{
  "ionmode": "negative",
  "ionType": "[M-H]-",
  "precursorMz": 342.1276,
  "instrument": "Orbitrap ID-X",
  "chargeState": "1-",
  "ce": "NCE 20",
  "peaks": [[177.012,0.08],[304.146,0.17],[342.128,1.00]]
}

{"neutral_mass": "343.1354", "formula": "C18H21N3O2S", "smiles": "O=C(NC1CC(=O)N(C2CCCCC2)C1)c1cnc2ccsc2c1"}
